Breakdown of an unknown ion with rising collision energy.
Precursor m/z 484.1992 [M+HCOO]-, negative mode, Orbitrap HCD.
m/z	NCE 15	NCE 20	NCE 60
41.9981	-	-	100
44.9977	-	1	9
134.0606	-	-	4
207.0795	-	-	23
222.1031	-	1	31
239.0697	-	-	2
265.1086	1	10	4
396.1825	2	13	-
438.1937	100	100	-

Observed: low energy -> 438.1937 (C26H24N5O2-) base peak; high energy -> 41.9981 (CNO-) base peak.
Fragment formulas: 438.1937 C26H24N5O2-, 396.1825 C24H22N5O-, 265.1086 C15H13N4O-, 222.1031 C14H12N3-, 41.9981 CNO-. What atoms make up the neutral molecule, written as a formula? C26H25N5O2. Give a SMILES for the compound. CC(=O)N1CCC(NC(=O)c2cc(-c3ccccc3)nc3c2c(C)nn3C)c2ccccc21.
